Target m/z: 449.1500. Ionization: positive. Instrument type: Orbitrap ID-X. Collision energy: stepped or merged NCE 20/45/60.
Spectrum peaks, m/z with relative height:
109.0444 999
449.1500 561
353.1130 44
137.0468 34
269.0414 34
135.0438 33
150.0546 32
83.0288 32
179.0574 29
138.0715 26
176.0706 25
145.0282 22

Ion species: [M+H]+. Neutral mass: 448.1435. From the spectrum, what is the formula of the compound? C25H21FN2O5. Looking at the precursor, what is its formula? C25H22FN2O5+. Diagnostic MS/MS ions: 109.0444 = fluorobenzyl. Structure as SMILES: O=C(COc1cccc2c1CCN(Cc1ccc(F)cc1)C2=O)Nc1ccc2c(c1)OCO2.
